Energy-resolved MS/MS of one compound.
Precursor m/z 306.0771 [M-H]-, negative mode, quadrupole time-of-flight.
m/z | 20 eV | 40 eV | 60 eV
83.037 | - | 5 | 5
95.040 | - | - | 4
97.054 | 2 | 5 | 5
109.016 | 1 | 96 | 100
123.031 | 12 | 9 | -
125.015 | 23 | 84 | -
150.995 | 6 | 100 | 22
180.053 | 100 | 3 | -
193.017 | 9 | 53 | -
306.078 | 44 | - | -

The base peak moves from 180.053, C6H6N5O2-, at the lowest energy to 109.016, C3HN4O-, at the highest.
1. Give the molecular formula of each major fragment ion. 180.053 C6H6N5O2-, 150.995 C8H4ClO-, 123.031 C4H3N4O-, 109.016 C3HN4O-
2. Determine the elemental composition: C13H14ClN5O2
3. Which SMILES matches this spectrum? CNC(=O)Cn1cnc(NC(=O)Cc2ccc(Cl)cc2)n1
4. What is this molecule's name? 2-{3-[2-(4-chlorophenyl)acetamido]-1H-1,2,4-triazol-1-yl}-N-methylacetamide
